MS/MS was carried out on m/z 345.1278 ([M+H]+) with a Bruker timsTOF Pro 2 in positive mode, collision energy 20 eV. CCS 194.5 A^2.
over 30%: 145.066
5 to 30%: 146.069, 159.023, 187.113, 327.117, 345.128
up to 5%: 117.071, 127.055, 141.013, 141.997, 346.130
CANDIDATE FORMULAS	C14H23ClF2O5 (+0.9 ppm), C18H20N2O3S (+3.1 ppm), C13H26FO5PS (-5.0 ppm); 79 CHNOPSFCl formulas within 10 ppm
FORMULA	C18H20N2O3S
FRAGMENTS	327.117 C18H19N2O2S+; 187.113 C13H15O+; 145.066 C10H9O+
GROUPS	carboxylic acid; amide; benzene ring; thiazole
SMILES	c1(CNC(=O)C2CC2c2ccc(C(C)C)cc2)nc(C(=O)O)cs1
NAME	2-[({2-[4-(propan-2-yl)phenyl]cyclopropyl}formamido)methyl]-1,3-thiazole-4-carboxylic acid
